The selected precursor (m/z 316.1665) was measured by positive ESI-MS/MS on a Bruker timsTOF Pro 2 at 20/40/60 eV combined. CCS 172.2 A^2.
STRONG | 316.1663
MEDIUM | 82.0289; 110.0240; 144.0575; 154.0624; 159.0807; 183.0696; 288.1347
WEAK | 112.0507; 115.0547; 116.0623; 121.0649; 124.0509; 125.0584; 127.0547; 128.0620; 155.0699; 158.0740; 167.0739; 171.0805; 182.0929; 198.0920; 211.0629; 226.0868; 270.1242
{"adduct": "[M+H]+", "neutral_mass": "315.1583", "precursor_ion": "C17H22N3O3+", "fragments": "288.1347 C15H18N3O3+, 159.0807 C11H11O+, 154.0624 C6H8N3O2+, 144.0575 C8H6N3+, 128.0620 C10H8+, 127.0547 C10H7+, 116.0623 C9H8+, 82.0289 C4H4NO+", "neutral_losses": "C2H4 (ethylene) to 288.1347", "formula": "C17H21N3O3", "rdbe": "9", "groups": "alcohol, methoxy, benzene ring, pyrrolidine, pyrimidine", "smiles": "CCOc1cc(N2CC(O)CC2c2cccc(OC)c2)ncn1"}
